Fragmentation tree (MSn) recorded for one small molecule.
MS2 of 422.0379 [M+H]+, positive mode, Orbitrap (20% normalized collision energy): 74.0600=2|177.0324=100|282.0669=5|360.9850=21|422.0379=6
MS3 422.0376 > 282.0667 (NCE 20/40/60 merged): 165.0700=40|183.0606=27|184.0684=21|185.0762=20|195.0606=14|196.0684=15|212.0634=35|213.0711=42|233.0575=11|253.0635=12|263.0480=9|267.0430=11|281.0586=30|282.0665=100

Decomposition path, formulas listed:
C17H17BrF4NO2+ -(C2H7BrNO)-> C15H10F4O+
Formula: C17H16BrF4NO2
Name: USP25/28 inhibitor AZ1
Smiles: C(F)(F)(F)c1cc(COc2ccc(Br)cc2CNCCO)ccc1F
